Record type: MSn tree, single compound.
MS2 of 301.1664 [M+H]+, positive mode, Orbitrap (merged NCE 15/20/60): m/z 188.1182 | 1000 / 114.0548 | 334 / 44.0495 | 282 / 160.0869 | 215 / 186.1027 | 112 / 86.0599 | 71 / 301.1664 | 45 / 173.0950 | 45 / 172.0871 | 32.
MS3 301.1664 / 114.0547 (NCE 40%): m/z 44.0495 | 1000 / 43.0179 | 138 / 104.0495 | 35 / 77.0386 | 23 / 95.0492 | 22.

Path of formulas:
C16H21N4O2+, minus C11H13N3 gives C5H8NO2+
- Anyone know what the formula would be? C16H20N4O2
- Putative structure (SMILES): CC(=O)N(C)CC(=O)N1CCCc2c1ccc1c2ncn1C
